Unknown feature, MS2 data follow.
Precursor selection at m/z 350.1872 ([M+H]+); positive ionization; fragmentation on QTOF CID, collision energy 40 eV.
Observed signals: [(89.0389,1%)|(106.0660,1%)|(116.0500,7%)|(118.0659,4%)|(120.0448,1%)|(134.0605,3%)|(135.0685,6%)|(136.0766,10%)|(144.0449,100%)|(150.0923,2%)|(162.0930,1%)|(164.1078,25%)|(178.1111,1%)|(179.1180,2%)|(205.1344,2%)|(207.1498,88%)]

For [M+H]+ the neutral molecule weighs 350.1872 - 1.0073 = 349.1799.
38 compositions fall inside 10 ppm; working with C21H23N3O2 (+2.6 ppm; RDBE 12).
Diagnostic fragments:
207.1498 C12H19N2O+, loss of C9H5NO
164.1078 C10H14NO+, loss of C11H10N2O
144.0449 C9H6NO+, loss of C12H18N2O
136.0766 C8H10NO+, loss of C13H14N2O
135.0685 C8H9NO+, loss of C13H15N2O
118.0659 C8H8N+, loss of C13H16N2O2
116.0500 C8H6N+, loss of C13H18N2O2
Structure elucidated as CCOc1ccccc1N1CCN(C(=O)c2c[nH]c3ccccc23)CC1; its formula is C21H23N3O2.
